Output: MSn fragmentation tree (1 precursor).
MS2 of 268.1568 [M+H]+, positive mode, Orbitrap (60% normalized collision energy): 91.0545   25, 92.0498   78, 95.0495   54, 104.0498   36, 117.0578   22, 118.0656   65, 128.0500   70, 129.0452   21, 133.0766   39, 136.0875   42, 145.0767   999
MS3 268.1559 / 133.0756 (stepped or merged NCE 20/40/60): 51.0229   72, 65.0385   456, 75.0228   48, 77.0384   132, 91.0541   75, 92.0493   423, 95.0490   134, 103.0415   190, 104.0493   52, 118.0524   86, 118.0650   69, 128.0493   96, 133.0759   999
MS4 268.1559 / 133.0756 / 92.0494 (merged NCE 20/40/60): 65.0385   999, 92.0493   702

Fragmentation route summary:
C15H18N5+, minus C7H9N3 gives C8H9N2+, minus C2H3N gives C6H6N+
Composition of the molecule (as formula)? C15H17N5
Proposed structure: Cc1cc(C)nc(NCc2nc3ccccc3n2C)n1
Which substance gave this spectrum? 4,6-dimethyl-N-[(1-methyl-1H-1,3-benzodiazol-2-yl)methyl]pyrimidin-2-amine
